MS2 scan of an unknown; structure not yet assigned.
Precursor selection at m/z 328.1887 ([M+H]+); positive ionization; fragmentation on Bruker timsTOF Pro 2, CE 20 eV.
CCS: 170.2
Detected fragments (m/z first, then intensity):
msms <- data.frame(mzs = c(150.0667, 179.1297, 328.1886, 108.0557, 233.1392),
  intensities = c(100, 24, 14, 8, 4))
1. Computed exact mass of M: 327.1808
2. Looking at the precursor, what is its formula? C16H22N7O+
3. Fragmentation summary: 233.1392 C12H17N4O+; 179.1297 C9H15N4+; 150.0667 C7H8N3O+; 108.0557 C5H6N3+
4. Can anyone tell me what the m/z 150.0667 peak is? C7H8N3O+
5. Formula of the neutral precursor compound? C16H21N7O
6. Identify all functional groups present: amide; piperidine; pyrimidine
7. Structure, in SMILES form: O=C(CCNc1ncccn1)N1CCC(Nc2cccnn2)CC1
